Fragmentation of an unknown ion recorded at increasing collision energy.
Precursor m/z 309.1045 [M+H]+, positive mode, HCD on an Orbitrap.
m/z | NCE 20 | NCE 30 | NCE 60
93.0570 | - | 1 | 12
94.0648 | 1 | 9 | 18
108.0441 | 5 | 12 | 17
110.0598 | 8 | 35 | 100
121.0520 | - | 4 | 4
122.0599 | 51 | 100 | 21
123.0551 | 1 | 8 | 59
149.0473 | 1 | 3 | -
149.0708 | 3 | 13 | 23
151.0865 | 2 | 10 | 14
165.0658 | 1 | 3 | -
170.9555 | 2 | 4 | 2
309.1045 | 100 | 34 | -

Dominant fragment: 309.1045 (C15H15F2N2O3+) at low energy, 110.0598 (C6H8NO+) at high energy.
1. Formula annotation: C15H14F2N2O3
2. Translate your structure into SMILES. c1c(OCC(=O)NCc2cccnc2OC)ccc(F)c1F
3. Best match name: 2-(3,4-DIFLUOROPHENOXY)-N-[(2-METHOXYPYRIDIN-3-YL)METHYL]ACETAMIDE
